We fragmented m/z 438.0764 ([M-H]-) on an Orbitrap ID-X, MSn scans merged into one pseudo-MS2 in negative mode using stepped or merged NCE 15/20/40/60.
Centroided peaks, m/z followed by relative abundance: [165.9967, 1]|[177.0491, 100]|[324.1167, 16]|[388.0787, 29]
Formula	C19H19F2N3O3S2
Smiles	Cc1nn(CCNC(=O)c2ccccc2S(=O)(=O)C(F)F)c(C)c1-c1ccsc1
